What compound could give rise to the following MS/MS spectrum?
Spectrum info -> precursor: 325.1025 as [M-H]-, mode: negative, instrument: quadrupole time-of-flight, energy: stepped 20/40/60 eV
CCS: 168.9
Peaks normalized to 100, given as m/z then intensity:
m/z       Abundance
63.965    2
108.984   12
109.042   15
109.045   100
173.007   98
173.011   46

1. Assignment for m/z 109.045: C7H6F-
2. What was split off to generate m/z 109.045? C8H12N2O3S
3. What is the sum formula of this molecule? C15H19FN2O3S
4. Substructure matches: amide, sulfonamide, benzene ring, pyrrolidine, aryl fluoride
5. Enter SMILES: Cc1cc(F)cc(S(=O)(=O)N2CCCC2C(=O)NC2CC2)c1
